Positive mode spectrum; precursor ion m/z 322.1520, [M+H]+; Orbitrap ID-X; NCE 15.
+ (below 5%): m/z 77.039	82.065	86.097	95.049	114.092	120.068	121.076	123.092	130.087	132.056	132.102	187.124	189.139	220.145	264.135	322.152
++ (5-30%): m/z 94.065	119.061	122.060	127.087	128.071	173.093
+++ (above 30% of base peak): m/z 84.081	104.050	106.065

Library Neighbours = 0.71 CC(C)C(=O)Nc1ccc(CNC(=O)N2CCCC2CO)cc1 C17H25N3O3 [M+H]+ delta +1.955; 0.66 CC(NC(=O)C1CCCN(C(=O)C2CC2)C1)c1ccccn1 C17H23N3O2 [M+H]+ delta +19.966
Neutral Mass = 321.1437
Candidate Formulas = C17H18F3N3 (-1.7 ppm), C12H24N3O5P (-2.0 ppm), C14H19N5O4 (+3.2 ppm), C12H21F2N5OS (+3.8 ppm); 14 CHNOPSFCl formulas within 5 ppm
Formula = C14H19N5O4
Precursor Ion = C14H20N5O4+
Fragments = 128.071 C6H10NO2+; 122.060 C7H8NO+; 106.065 C7H8N+; 104.050 C7H6N+; 84.081 C5H10N+
Rdbe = 8
Groups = carboxylic acid, primary amine, carbamate, benzene ring
Smiles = [N-]=[N+]=Nc1ccccc1COC(=O)NCCCCC(N)C(=O)O
